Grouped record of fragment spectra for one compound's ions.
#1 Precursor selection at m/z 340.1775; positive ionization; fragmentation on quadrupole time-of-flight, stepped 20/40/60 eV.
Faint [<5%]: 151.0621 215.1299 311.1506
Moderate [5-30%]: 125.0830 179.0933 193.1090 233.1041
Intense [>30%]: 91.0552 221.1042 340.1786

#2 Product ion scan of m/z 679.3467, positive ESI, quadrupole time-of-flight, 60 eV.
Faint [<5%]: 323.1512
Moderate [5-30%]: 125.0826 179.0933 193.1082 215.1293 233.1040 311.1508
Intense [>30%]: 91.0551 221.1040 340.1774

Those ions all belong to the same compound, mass 339.1702 from 340.1775 as [M+H]+; 339.1697 from 679.3467 as [2M+H]+.
Which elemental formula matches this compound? C18H21N5O2. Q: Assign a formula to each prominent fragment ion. from the [M+H]+ precursor, 233.1041 C11H13N4O2+; 221.1042 C10H13N4O2+; 179.0933 C8H11N4O+; 125.0830 C5H9N4+; 91.0552 C7H7+. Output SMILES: O=C(Nc1nncn1C1CC1)C1CCC(=O)N(Cc2ccccc2)C1.
